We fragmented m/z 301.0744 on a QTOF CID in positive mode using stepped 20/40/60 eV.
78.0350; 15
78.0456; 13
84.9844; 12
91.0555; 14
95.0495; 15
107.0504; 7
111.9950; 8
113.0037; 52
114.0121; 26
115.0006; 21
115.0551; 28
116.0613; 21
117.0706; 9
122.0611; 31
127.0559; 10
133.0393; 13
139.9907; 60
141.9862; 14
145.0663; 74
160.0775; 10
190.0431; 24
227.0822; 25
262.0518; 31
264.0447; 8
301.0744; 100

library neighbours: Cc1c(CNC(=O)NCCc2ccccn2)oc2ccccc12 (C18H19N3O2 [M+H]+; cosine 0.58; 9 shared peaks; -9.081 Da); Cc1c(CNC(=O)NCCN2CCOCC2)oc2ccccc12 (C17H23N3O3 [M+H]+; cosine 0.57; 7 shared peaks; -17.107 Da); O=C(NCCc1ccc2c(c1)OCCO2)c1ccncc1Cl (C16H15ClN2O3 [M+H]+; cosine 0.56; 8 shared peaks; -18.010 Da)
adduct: [M+H]+
neutral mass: 300.0666
candidate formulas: C8H15Cl2FN6O (+0.9 ppm), C16H13ClN2O2 (+1.9 ppm), C17H8N4O2 (+8.0 ppm), C12H19Cl2FO3 (-8.0 ppm), C13H17ClN2O2S (-9.3 ppm); 54 CHNOPSFCl formulas within 10 ppm
formula: C16H13ClN2O2
fragments: 262.0518 C13H11ClN2O2+, 145.0663 C10H9O+, 139.9907 C6H3ClNO+, 122.0611 C7H8NO+, 113.0037 C8HO+
name: 3-chloro-N-{[3-(prop-2-yn-1-yloxy)phenyl]methyl}pyridine-4-carboxamide
smiles: C#CCOc1cccc(CNC(=O)c2ccncc2Cl)c1
